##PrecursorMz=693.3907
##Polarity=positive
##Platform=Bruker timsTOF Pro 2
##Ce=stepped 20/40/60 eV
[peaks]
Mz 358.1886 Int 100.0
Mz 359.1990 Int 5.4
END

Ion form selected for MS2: [2M+Na]+
Chemical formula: C18H26FN3O2
